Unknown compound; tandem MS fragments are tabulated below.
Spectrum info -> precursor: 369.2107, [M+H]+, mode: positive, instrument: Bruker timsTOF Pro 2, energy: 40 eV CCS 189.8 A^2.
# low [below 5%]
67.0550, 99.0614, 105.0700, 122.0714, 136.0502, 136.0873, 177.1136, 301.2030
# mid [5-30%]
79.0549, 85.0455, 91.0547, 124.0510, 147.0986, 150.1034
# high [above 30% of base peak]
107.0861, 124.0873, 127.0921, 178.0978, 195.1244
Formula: C18H26F2N4O2
Groups: amide; lactam; pyrazole
Smiles: CC1CC(NC(=O)C2CC(F)(F)CCC2(C)C)C(=O)N1c1cnn(C)c1
